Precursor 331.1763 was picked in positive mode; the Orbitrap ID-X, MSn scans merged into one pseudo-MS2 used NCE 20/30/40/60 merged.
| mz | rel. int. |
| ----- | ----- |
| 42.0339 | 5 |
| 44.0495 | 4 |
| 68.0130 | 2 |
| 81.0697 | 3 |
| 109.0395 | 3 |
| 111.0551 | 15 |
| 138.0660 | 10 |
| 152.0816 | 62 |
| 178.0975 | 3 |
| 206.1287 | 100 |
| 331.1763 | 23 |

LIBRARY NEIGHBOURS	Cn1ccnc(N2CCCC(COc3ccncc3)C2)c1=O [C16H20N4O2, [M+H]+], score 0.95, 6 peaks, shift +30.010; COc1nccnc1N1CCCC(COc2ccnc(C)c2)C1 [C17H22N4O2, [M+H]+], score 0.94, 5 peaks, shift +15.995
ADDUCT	[M+H]+
NEUTRAL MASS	330.1692
FORMULA	C17H22N4O3
SMILES	COc1cc(N2CCCC(COc3cccc(OC)n3)C2)ncn1
NAME	4-methoxy-6-(3-{[(6-methoxypyridin-2-yl)oxy]methyl}piperidin-1-yl)pyrimidine
